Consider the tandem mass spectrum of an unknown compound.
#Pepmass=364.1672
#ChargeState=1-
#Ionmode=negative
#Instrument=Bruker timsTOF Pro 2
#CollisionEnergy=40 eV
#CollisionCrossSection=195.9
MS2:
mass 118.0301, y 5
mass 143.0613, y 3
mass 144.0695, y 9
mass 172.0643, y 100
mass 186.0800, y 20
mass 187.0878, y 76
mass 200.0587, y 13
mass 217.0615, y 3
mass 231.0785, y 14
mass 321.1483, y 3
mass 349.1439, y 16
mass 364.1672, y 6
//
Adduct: [M-H]-
Neutral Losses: CH3 (a methyl radical) to 349.1439
Formula: C21H23N3O3
Smiles: COc1cccc(-c2nc(C(=O)OCCCc3cccc(C)n3)c(C)[nH]2)c1
